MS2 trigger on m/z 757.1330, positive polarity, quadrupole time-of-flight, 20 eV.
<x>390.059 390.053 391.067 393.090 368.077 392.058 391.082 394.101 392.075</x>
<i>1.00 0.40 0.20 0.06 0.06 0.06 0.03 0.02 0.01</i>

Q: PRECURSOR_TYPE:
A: [2M+Na]+
Q: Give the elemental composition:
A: C14H16F3NO5S
Q: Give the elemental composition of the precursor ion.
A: C28H32F6N2NaO10S2+
